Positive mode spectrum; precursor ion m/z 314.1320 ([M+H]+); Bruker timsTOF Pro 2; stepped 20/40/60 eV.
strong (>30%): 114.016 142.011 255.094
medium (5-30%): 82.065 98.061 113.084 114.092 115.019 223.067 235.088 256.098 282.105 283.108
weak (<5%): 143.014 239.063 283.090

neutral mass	313.1238
precursor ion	C14H18F2N3O3+
fragments	282.105 C13H14F2N3O2+; 255.094 C12H13F2N2O2+; 142.011 C6H2F2NO+; 114.016 C5H2F2N+; 98.061 C5H8NO+
neutral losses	CH4O (methanol) to 282.105
formula	C14H17F2N3O3
rdbe	7
groups	amide, methoxy, pyridine, pyrrolidine, aryl fluoride
smiles	C1(COC)(C(=O)NC)CCCN1C(=O)c1ncc(F)cc1F
name	1-(3,5-difluoropyridine-2-carbonyl)-2-(methoxymethyl)-N-methylpyrrolidine-2-carboxamide
